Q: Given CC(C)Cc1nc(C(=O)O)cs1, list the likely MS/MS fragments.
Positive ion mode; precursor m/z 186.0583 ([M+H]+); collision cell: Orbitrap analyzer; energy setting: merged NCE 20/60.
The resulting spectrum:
55.0540:3 [C4H7+] 56.9791:30 57.0697:2 [C4H9+] 65.0383:5 82.0649:3 83.9900:3 [C3H2NS+] 84.9740:4 99.0261:5 186.0584:100 [C8H12NO2S+]
